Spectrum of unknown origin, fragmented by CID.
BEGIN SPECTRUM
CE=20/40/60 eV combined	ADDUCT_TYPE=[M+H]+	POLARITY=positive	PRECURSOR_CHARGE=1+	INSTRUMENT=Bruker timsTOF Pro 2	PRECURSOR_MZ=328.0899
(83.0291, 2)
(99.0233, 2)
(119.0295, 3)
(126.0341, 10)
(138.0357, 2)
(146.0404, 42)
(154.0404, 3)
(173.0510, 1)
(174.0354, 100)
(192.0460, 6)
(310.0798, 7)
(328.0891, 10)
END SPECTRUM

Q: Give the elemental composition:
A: C17H11F2N3O2
Q: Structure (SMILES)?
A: NC(=O)c1cc(NC(=O)c2cc(F)cc3cccnc23)ccc1F
